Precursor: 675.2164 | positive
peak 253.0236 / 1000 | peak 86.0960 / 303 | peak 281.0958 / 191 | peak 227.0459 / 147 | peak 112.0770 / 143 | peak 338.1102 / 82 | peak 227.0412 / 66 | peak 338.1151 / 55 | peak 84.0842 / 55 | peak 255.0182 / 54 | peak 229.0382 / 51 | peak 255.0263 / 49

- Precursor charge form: [2M+H]+
- Elemental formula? C16H17F2N3OS
- Write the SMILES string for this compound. CN(CC1CC1)C(=O)Nc1ncc(Cc2c(F)cccc2F)s1
- Instrument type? Bruker timsTOF Pro 2
- Collision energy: 60 eV
- Collision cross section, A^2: 246.5
